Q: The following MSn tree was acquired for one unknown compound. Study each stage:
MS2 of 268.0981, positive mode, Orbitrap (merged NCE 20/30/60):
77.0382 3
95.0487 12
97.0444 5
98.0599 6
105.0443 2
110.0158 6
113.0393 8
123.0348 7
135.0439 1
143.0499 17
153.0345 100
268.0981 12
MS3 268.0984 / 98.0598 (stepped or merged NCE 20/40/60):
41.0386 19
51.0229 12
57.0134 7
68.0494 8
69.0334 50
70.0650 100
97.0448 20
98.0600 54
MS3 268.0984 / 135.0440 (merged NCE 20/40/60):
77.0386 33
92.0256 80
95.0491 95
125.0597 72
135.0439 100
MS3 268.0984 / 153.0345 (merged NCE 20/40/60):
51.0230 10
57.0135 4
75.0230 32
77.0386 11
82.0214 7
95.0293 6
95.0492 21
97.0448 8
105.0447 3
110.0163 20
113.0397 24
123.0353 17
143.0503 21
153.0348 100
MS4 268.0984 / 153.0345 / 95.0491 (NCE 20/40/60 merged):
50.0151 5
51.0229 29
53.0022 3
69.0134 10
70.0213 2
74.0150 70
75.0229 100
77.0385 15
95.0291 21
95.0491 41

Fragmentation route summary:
C13H15FNO4+, minus C8H7FO3 gives C5H8NO+
C13H15FNO4+, minus C5H8FNO2 gives C8H7O2+
C13H15FNO4+, minus C5H9NO2 gives C8H6FO2+
Question: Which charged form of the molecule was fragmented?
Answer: [M+H]+
Question: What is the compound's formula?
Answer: C13H14FNO4
Question: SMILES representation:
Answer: OC(=O)C1CCN(C(=O)c2ccc(F)c(OC)c2)C1
